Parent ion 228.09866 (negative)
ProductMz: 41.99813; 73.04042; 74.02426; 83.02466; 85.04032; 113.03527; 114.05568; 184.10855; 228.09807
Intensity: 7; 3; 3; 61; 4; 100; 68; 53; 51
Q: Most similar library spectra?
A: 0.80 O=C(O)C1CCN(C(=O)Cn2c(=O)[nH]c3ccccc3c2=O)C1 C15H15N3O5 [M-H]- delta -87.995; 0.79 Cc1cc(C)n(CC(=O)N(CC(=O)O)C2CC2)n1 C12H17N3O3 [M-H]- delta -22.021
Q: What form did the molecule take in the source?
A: [M-H]-
Q: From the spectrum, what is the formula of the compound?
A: C9H15N3O4
Q: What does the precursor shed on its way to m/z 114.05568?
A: C4H6N2O2
Q: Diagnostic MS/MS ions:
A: 74.02426 = glycinate; 41.99813 = cyanate
Q: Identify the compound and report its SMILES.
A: NCC(=O)NCC(=O)N1CCCC1C(=O)O
Q: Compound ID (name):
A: H-Gly-Gly-Pro-OH
Q: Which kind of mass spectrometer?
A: Orbitrap ID-X
Q: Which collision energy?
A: merged NCE 20/30/60
